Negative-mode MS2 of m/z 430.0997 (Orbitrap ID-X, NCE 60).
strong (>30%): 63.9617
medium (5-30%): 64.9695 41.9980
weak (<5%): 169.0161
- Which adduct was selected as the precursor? [M-H]-
- Formula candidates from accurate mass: C21H22ClN3O3S (-0.1 ppm), C19H15F6N3O2 (+0.3 ppm), C20H19F5NO2P (-0.9 ppm), C15H24Cl2F5NO3 (+3.8 ppm); 125 CHNOPSFCl formulas within 5 ppm
- Determine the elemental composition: C21H22ClN3O3S
- MS2 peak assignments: 41.9980 CNO-
- functional_groups: amide, aniline nitrogen, sulfonamide, benzene ring, indole, aryl chloride
- Enter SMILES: O=C(NCCc1c[nH]c2ccccc12)c1ccc(Cl)c(N2CCCCS2(=O)=O)c1
